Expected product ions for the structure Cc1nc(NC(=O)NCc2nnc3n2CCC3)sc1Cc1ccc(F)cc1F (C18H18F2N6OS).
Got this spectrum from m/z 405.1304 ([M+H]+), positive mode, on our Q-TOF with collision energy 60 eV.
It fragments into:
+++ (over 30%): 122.072 127.036 165.078
++ (5 to 30%): 110.071 139.098 241.061 267.040
+ (up to 5%): 68.050 171.008
CCS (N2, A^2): 201.7
